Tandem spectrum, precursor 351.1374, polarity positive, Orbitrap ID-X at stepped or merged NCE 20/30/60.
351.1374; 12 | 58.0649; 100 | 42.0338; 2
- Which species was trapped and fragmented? [M+H]+
- Elemental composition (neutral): C20H19ClN4
- Peak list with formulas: 58.0649 C3H8N+
- Sum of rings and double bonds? 13
- To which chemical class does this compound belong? Quinolines and derivatives / Phenylquinolines
- Structure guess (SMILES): CN(C)CCc1nnc2cc(-c3ccccc3)c3cc(Cl)ccc3n12
